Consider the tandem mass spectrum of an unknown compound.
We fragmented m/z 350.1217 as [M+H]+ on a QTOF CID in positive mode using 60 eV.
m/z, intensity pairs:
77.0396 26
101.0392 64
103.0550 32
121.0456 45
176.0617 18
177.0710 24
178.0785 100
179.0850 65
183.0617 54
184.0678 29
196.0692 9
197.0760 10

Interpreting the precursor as [M+H]+ gives M = 350.1217 - 1.0073, i.e. 349.1144 Da.
Elemental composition C18H20FNO3S (-1.1 ppm, RDBE 9), picked from 83 formulas within 10 ppm.
Observed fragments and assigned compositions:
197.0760 C14H10F+, loss of C4H11NO3S
196.0692 C14H9F+, loss of C4H12NO3S
179.0850 C14H11+, loss of C4H10FNO3S
176.0617 C14H8+, loss of C4H13FNO3S
121.0456 C8H6F+, loss of C10H15NO3S
These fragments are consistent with 2-(ethanesulfonyl)-N-[1-(2-fluorophenyl)-2-phenylethyl]acetamide, C18H20FNO3S (c1(F)ccccc1C(Cc1ccccc1)NC(=O)CS(=O)(=O)CC).
